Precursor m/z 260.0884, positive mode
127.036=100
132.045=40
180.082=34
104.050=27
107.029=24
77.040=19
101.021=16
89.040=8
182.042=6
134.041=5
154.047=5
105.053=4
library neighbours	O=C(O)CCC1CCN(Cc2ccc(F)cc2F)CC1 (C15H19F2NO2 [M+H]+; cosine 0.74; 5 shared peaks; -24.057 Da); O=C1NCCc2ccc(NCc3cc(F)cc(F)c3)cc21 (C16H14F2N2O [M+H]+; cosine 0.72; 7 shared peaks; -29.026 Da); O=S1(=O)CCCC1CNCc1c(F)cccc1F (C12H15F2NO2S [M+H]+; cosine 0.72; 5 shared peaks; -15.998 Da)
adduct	[M+H-CH3OH]+
candidate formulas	C8H17ClF3N5O (-0.1 ppm), C16H15F2NO2 (+0.9 ppm), C19H14FNO (+4.8 ppm); 33 CHNOPSFCl formulas within 10 ppm
formula	C16H15F2NO2
neutral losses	C6H6 (benzene) to 182.042
smiles	COC(C(=O)Nc1cccc(C(F)F)c1)c1ccccc1
name	N-[3-(difluoromethyl)phenyl]-2-methoxy-2-phenylacetamide
instrument	Bruker timsTOF Pro 2
collision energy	60 eV
